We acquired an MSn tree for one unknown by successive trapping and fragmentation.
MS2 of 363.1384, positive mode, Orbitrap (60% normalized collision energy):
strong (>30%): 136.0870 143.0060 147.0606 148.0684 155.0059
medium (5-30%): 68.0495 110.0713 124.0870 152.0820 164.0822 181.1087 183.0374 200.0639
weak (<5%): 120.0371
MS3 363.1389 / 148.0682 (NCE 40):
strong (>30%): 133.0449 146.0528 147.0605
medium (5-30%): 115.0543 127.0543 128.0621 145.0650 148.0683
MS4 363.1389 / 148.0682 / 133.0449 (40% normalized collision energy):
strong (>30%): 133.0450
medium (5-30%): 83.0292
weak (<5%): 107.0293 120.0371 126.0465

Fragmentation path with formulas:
C18H21ClFN4O+, minus C8H12ClN4O gives C10H9F+, minus CH3 gives C9H6F+
Q: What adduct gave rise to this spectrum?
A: [M+H]+
Q: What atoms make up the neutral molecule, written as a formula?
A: C18H20ClFN4O
Q: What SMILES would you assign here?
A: Cc1nnc2n1CC(C(=O)NCC1(c3ccc(F)cc3Cl)CC1)CC2
